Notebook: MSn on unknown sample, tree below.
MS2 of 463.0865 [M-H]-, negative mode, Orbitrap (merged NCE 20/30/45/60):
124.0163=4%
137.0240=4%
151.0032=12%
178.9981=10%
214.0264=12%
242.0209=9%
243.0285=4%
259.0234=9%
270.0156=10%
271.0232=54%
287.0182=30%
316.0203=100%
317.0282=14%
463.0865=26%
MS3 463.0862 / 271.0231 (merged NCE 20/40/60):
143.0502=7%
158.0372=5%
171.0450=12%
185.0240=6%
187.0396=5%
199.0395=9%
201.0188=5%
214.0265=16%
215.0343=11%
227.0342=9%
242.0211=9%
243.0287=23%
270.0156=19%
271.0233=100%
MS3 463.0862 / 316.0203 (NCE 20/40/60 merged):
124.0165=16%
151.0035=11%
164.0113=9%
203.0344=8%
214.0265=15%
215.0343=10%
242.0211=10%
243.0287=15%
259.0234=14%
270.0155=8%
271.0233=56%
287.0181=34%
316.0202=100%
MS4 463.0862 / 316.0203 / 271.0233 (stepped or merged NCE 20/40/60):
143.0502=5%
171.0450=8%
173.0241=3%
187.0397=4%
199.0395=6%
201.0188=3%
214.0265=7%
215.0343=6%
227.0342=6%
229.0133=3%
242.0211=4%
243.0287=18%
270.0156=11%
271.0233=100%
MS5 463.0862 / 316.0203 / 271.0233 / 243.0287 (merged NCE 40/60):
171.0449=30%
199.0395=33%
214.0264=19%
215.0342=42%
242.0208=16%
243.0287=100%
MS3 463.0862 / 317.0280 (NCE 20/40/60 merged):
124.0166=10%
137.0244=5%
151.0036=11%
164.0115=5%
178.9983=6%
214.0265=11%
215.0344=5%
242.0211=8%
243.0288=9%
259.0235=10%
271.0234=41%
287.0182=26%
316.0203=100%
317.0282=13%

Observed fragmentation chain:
C21H19O12-, minus C7H12O6 gives C14H7O6-
C21H19O12-, minus C6H11O4 gives C15H8O8-, minus CHO2 gives C14H7O6-, minus CO gives C13H7O5-
C21H19O12-, minus C6H10O4 gives C15H9O8-
{"formula": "C21H20O12", "class": "Phenylpropanoids and polyketides > Flavonoids > Flavonoid glycosides", "name": "Myricitrin", "smiles": "CC1OC(Oc2c(-c3cc(O)c(O)c(O)c3)oc3cc(O)cc(O)c3c2=O)C(O)C(O)C1O"}
